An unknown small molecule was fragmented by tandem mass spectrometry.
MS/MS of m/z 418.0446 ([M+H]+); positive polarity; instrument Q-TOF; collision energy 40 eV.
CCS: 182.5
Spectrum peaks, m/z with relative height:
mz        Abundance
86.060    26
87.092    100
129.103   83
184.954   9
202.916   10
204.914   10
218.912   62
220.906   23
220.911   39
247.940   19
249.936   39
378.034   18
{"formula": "C15H20BrN3O4S", "smiles": "CC(=O)N1CCN(C(=O)CCNS(=O)(=O)c2ccc(Br)cc2)CC1"}
